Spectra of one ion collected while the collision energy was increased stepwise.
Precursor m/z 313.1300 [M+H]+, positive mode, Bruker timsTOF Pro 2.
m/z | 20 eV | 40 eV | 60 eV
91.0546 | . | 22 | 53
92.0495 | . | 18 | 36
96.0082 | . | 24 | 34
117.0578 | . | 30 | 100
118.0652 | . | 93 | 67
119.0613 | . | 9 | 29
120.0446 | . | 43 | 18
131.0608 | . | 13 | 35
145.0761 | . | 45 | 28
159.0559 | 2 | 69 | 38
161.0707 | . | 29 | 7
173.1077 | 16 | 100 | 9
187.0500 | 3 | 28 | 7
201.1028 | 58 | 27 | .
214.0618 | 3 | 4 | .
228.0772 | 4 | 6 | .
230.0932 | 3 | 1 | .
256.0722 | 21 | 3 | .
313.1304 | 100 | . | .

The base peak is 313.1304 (C16H17N4O3+) when the collision energy is low and 117.0578 (C8H7N+) when it is high.
fragments: 256.0722 C13H10N3O3+; 201.1028 C12H13N2O+; 187.0500 C10H7N2O2+; 173.1077 C11H13N2+; 161.0707 C9H9N2O+; 159.0559 C9H7N2O+; 145.0761 C9H9N2+; 131.0608 C8H7N2+
formula: C16H16N4O3
smiles: c1cncc(C2C(NC(=O)c3ccon3)CC(=O)N2C2CC2)c1
